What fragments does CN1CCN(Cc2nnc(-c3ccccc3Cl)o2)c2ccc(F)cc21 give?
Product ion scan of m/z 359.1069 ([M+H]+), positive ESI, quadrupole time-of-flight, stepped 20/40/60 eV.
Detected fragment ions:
{"peaks": {"110.0404": 56,"136.0561": 26,"138.0713": 54,"149.0519": 38,"150.0627": 24,"151.0671": 341,"159.0920": 25,"163.0670": 70,"164.0746": 84,"165.0820": 66,"166.0905": 385,"178.0906": 47,"179.0985": 1000,"359.1071": 47}}
